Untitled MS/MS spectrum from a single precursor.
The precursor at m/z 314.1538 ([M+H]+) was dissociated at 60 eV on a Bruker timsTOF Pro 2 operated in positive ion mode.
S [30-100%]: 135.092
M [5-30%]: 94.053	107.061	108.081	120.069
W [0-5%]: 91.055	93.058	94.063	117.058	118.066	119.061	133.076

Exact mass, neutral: 313.1460
Parent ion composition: C14H24N3O3S+
What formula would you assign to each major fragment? 135.092 C8H11N2+, 120.069 C7H8N2+, 118.066 C8H8N+, 107.061 C6H7N2+, 94.053 C5H6N2+
Ion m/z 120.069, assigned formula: C7H8N2+
Which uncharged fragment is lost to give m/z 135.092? C6H13NO3S
What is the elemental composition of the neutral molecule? C14H23N3O3S
Ring/double-bond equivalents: 5
Substructures: sulfonamide; imidazole
Which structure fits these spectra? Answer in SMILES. O=S(=O)(CC1CCOCC1)NCc1cn2c(n1)CCCC2
